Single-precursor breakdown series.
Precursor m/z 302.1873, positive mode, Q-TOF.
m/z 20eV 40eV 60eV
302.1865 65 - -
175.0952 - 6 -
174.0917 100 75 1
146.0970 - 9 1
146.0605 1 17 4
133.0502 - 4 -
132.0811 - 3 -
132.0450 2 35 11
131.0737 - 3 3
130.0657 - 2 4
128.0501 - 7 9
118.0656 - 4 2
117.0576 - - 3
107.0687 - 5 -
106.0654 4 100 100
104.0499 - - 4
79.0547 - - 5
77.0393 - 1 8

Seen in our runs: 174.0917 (C11H12NO+) tops the low-energy scan, 106.0654 (C7H8N+) tops the high-energy scan.
Adduct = [M+H]+
Formula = C17H23N3O2
Smiles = CC(=O)N1CCN(Cc2ccccc2NC(=O)C2CC2)CC1
